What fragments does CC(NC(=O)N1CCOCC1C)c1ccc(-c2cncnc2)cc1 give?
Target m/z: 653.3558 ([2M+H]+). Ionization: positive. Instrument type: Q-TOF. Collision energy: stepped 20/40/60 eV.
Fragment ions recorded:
327.183	100	C18H23N4O2+
111.069	47
120.054	38
325.166	26	C18H21N4O2+
185.102	13
CCS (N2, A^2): 252.2
